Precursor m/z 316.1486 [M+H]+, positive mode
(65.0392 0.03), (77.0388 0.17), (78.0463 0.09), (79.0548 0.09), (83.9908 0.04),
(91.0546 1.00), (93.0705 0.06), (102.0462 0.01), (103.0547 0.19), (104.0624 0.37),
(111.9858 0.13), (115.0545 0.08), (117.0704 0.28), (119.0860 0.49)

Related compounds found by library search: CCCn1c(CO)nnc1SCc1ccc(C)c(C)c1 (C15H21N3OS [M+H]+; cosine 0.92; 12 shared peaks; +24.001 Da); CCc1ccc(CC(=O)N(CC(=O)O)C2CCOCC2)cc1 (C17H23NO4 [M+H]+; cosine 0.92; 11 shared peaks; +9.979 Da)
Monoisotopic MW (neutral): 315.1405
Candidate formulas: C14H22FN3O2S (-1.1 ppm), C17H21N3OS (+2.5 ppm), C14H25N3OS2 (-8.2 ppm); 35 CHNOPSFCl formulas within 10 ppm
Formula: C17H21N3OS
Best-matching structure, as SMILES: CCc1ccc(CN(C(=O)c2csc(CN)n2)C2CC2)cc1
MS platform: Bruker timsTOF Pro 2
Collision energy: 60 eV
CCS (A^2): 176.6
